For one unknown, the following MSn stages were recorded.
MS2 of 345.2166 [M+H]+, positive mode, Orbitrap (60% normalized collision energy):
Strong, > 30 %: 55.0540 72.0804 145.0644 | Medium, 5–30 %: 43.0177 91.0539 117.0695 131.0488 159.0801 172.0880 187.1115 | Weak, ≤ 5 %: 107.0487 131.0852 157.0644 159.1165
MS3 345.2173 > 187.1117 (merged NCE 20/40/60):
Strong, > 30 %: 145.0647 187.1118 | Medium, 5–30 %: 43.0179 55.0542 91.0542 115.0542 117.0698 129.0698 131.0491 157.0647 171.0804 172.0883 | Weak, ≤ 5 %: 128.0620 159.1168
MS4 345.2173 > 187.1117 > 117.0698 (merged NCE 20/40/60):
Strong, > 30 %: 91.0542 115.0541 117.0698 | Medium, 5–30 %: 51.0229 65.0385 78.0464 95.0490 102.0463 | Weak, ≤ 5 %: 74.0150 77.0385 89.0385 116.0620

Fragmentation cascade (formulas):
C20H29N2O3+ -(C7H14N2O2)-> C13H15O+ -(C4H6O)-> C9H9+
{"formula": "C20H28N2O3", "smiles": "c1(C)c(C(NC(=O)NC2CCC(O)CC2)C(C)C)oc2ccccc12"}
